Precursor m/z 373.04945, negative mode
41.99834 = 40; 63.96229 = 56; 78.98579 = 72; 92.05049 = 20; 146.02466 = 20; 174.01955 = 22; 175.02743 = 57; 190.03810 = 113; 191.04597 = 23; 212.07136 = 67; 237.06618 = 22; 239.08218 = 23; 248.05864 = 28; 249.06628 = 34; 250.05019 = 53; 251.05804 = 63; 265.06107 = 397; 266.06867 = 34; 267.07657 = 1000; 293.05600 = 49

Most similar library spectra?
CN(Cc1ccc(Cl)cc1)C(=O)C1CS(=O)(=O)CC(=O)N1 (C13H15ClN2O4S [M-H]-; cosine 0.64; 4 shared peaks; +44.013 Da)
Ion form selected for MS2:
[M-H]-
Elemental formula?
C17H14N2O6S
Annotated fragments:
267.07657 C15H11N2O3-; 265.06107 C15H9N2O3-; 250.05019 C15H8NO3-; 78.98579 CH3O2S-; 63.96229 O2S-
Chemical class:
1-benzopyrans
Structure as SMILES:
CS(=O)(=O)Nc1cc2occ(NC=O)c(=O)c2cc1Oc1ccccc1
Name:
Iguratimod
MS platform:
Orbitrap ID-X
Which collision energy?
NCE 60
